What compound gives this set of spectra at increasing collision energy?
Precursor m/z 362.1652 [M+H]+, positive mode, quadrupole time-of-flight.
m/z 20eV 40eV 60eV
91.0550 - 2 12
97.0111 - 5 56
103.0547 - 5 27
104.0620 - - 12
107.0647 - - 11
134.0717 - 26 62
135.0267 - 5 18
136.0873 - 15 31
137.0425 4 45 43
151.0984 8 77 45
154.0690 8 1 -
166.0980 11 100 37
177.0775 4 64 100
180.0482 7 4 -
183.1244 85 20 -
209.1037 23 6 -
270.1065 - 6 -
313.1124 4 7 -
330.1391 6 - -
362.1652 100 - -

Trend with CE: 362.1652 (C17H24N5O2S+) dominant early, 177.0775 (C8H9N4O+) dominant late.
Fragments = 209.1037 C9H13N4O2+, 183.1244 C8H15N4O+, 177.0775 C8H9N4O+, 166.0980 C8H12N3O+, 151.0984 C7H11N4+, 137.0425 C8H9S+, 136.0873 C7H10N3+, 135.0267 C8H7S+
Formula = C17H23N5O2S
Smiles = COCc1nc2n(n1)CCCC2NC(=O)N1CCCC1c1cccs1
